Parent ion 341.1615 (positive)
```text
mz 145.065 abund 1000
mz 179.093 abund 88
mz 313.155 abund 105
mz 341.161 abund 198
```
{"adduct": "[M+H]+", "formula": "C18H20N4O3", "precursor_ion": "C18H21N4O3+", "name": "(3R,4S)-3-(2,3-dihydro-1H-indene-5-amido)-4-(1H-1,2,3-triazol-1-yl)cyclopentane-1-carboxylic acid", "smiles": "O=C(NC1CC(C(=O)O)CC1n1ccnn1)c1ccc2c(c1)CCC2", "instrument": "Bruker timsTOF Pro 2", "collision_energy": "20 eV", "ccs": "180.3"}
